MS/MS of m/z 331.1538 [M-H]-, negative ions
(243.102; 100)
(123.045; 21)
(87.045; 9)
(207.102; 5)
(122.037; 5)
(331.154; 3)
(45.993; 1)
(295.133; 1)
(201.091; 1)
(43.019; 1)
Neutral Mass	332.1624
Formula	C19H24O5
Fragments	243.102 C15H15O3-, 207.102 C12H15O3-, 123.045 C7H7O2-, 122.037 C7H6O2-, 87.045 C4H7O2-
Class	Diphenylethers
Smiles	Cc1cc(O)cc(Oc2cc(C)c(CC(O)C(C)(C)O)c(O)c2)c1
Name	1-[2-hydroxy-4-(3-hydroxy-5-methylphenoxy)-6-methylphenyl]-3-methylbutane-2,3-diol
Instrument	Orbitrap ID-X
Collision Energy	NCE 30
